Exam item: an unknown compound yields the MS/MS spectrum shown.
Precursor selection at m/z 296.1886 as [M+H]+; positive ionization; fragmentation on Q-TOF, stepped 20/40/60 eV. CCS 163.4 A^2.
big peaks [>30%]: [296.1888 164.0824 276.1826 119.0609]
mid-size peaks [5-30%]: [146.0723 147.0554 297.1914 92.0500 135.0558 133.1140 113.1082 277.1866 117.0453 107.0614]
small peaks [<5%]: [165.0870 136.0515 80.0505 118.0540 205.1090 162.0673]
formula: C14H22FN5O
smiles: CC1(F)CNCCN(C(=O)c2cn[nH]c2C2CCNC2)C1
